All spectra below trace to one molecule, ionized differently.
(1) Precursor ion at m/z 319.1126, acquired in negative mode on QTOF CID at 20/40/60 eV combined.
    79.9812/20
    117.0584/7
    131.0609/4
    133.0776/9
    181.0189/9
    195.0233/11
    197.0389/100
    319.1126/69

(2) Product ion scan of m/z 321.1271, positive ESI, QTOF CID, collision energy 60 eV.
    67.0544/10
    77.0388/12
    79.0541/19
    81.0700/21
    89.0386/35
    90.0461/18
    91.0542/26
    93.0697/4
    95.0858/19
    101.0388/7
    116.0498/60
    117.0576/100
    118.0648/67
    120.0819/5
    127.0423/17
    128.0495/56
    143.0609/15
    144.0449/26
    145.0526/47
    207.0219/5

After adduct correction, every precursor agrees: 320.1199 from 319.1126 as [M-H]-; 320.1198 from 321.1271 as [M+H]+.
Which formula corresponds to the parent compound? C16H20N2O3S. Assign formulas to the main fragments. from the [M+H]+ precursor, 145.0526 C9H7NO+; 128.0495 C9H6N+; 118.0648 C8H8N+; 117.0576 C8H7N+; 116.0498 C8H6N+. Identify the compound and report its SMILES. NS(=O)(=O)c1ccc2c(c1)N(C(=O)CC1=CCCCC1)CC2.
